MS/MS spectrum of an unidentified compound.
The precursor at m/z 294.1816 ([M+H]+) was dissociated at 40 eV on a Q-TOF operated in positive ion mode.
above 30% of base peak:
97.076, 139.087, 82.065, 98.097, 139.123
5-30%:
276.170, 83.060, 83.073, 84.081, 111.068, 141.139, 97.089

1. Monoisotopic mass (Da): 293.1739
2. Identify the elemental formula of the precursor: C15H24N3O3+
3. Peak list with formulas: 276.170 C15H22N3O2+; 139.123 C8H15N2+; 139.087 C7H11N2O+; 98.097 C6H12N+; 97.076 C5H9N2+; 83.073 C5H9N+; 83.060 C4H7N2+; 82.065 C5H8N+
4. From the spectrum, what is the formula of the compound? C15H23N3O3
5. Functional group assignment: amide; alcohol; tertiary amine; pyridine; piperazine
6. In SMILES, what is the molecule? CC(C)(O)CN1CCN(C(=O)COc2cccnc2)CC1
